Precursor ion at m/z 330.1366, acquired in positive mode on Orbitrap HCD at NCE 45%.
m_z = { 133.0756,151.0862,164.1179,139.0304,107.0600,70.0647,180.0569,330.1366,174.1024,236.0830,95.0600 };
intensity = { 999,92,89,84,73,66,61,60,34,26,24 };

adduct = [M+H]+
precursor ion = C18H21ClN3O+
formula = C18H20ClN3O
rdbe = 10
smiles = CN(C(=O)CCc1cccc(Cl)c1)C1CN(c2ccccn2)C1
